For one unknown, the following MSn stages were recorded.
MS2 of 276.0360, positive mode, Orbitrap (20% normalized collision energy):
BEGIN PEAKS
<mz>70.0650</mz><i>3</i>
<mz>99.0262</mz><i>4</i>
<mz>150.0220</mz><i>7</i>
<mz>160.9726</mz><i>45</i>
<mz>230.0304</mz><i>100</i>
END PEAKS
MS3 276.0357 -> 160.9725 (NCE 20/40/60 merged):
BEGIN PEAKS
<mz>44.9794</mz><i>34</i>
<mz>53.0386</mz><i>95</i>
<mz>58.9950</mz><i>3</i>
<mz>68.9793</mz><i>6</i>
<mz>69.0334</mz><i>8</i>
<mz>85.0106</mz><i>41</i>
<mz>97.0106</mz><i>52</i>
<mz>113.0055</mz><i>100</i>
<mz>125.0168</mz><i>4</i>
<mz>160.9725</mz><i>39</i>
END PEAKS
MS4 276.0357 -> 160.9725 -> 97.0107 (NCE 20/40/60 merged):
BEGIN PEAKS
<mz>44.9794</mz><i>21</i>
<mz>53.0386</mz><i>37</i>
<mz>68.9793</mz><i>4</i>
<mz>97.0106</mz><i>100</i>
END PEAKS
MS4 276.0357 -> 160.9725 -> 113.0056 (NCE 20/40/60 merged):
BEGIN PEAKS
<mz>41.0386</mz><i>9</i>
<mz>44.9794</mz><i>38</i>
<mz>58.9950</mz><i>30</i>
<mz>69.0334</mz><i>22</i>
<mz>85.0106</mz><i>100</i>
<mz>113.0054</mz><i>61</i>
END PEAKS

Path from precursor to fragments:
C10H14NO4S2+ -(C5H9NO2)-> C5H5O2S2+ -(O2S)-> C5H5S+
C10H14NO4S2+ -(C5H9NO2)-> C5H5O2S2+ -(OS)-> C5H5OS+
{"adduct": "[M+H]+", "formula": "C10H13NO4S2", "smiles": "Cc1ccc(S(=O)(=O)N2CCCC2C(=O)O)s1"}
